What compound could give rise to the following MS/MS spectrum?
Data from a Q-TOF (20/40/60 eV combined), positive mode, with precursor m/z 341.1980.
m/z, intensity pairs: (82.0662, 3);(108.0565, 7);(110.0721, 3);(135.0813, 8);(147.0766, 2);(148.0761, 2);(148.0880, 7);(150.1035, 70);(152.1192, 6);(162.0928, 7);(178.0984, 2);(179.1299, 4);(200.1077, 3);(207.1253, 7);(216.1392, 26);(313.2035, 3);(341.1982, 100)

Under [M+H]+, neutral M equals 341.1980 - 1.0073 = 340.1907 Da.
Mass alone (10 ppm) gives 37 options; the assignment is C19H24N4O2, error +2.3 ppm, RDBE 10.
Candidate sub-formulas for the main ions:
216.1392 C14H18NO+, loss of C5H7N3O
207.1253 C10H15N4O+, loss of C9H10O
162.0928 C10H12NO+, loss of C9H13N3O
150.1035 C8H12N3+, loss of C11H13NO2
148.0880 C8H10N3+, loss of C11H15NO2
135.0813 C9H11O+, loss of C10H14N4O
108.0565 C5H6N3+, loss of C14H19NO2
Note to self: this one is n1cc(N2CCCC(N3CCc4ccc(OC)cc4C3)C2=O)cn1C, C19H24N4O2.
